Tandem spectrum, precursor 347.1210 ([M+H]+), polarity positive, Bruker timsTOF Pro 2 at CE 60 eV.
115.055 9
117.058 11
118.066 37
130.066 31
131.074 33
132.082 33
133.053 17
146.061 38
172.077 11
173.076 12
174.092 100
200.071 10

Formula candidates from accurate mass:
C18H16F2N2O3 (+2.4 ppm), C11H27N2O4PS2 (-3.6 ppm), C14H15FN8S (+3.7 ppm), C18H16F6 (-5.5 ppm), C19H23O2PS (-5.5 ppm); 87 CHNOPSFCl formulas within 10 ppm
Formula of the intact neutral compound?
C18H16F2N2O3
Functional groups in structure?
amide, benzene ring, aryl fluoride
Write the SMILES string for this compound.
NC(=O)c1cccc2c1CCCN2C(=O)COc1ccc(F)cc1F
